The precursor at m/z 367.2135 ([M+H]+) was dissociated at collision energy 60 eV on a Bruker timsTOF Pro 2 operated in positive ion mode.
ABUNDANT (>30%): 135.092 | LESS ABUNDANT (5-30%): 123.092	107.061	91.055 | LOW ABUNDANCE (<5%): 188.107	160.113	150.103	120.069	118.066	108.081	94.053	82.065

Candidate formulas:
C21H26N4O2 (+1.8 ppm), C13H27F5N4O2 (+2.2 ppm), C17H34O6S (-3.8 ppm), C26H26N2 (-9.2 ppm); 42 CHNOPSFCl formulas within 10 ppm
What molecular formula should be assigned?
C21H26N4O2
Formula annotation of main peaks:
135.092 C8H11N2+, 123.092 C7H11N2+, 107.061 C6H7N2+, 94.053 C5H6N2+, 91.055 C7H7+
Connectivity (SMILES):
O=C(NCc1cnc2n1CCCC2)C(c1ccccc1)N1CCCCC1=O
